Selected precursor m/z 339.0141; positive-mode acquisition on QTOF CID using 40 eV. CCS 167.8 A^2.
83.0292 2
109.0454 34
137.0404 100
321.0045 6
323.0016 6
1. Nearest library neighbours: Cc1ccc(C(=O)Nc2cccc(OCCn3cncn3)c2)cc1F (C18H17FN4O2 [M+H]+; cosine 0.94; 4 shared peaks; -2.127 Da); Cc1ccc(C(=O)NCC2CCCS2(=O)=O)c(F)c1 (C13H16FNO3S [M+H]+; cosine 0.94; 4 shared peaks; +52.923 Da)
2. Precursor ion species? [M+H]+
3. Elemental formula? C14H12BrFN2O2
4. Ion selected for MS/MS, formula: C14H13BrFN2O2+
5. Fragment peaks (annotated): 321.0045 C14H11BrFN2O+; 137.0404 C8H6FO+; 109.0454 C7H6F+
6. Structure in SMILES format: Cc1cc(F)ccc1C(=O)Nc1cn(C)cc(Br)c1=O
